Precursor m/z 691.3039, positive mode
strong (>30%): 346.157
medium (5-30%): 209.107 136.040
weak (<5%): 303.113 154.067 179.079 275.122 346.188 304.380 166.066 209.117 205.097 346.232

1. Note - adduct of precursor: [2M+H]+
2. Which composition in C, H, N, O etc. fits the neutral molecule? C18H20FN3O3
3. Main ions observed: 136.040 C7H6NO2+
4. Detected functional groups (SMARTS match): amide, methoxy, aniline nitrogen, benzene ring, pyridine, piperazine, aryl fluoride
5. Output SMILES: COc1ccc(F)c(N2CCN(C(=O)c3cc(C)nc(O)c3)CC2)c1
6. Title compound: 4-[4-(2-fluoro-5-methoxyphenyl)piperazine-1-carbonyl]-6-methylpyridin-2-ol
7. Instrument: Bruker timsTOF Pro 2
8. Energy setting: stepped 20/40/60 eV
9. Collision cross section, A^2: 266.1
